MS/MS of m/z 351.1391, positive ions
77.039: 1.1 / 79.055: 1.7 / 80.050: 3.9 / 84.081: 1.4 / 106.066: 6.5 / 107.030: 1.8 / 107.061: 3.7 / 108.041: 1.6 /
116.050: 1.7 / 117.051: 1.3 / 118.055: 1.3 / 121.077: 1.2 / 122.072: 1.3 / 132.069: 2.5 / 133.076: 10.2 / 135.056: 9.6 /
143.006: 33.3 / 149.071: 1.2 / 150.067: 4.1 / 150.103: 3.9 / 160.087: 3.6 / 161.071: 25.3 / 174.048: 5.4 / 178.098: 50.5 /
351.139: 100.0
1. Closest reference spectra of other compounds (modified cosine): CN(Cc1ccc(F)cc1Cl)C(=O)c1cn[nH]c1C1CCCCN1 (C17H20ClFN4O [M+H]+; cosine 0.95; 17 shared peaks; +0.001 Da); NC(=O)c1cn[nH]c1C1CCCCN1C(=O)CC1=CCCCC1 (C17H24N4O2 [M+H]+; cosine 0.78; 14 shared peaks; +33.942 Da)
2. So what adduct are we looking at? [M+H]+
3. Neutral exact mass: 350.1310
4. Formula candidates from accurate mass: C10H19F5N6S (+1.8 ppm), C17H20ClFN4O (+2.4 ppm), C11H21F3N2O7 (+5.0 ppm); 80 CHNOPSFCl formulas within 10 ppm
5. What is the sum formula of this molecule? C17H20ClFN4O
6. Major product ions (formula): 178.098 C9H12N3O+, 161.071 C9H9N2O+, 143.006 C7H5ClF+
7. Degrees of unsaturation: 9
8. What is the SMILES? CN(Cc1ccc(Cl)c(F)c1)C(=O)c1cn[nH]c1C1CCCCN1
9. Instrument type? Bruker timsTOF Pro 2
10. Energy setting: stepped 20/40/60 eV
11. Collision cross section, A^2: 184.2
